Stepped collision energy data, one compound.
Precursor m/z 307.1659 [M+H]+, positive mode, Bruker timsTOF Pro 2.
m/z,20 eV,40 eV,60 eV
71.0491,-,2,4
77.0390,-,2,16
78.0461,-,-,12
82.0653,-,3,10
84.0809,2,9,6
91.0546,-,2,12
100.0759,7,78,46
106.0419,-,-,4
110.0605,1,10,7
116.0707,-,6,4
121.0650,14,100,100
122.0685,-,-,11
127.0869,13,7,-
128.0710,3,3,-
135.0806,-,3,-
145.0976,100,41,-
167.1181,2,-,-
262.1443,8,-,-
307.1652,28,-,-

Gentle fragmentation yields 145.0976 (C6H13N2O2+) as the main ion, while stronger fragmentation makes 121.0650 (C8H9O+) the main ion.
- Candidate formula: C16H22N2O4
- State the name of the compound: 3-hydroxy-1-[3-(4-methoxyphenyl)propanoyl]piperidine-3-carboxamide
- Putative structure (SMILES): COc1ccc(CCC(=O)N2CCCC(O)(C(N)=O)C2)cc1
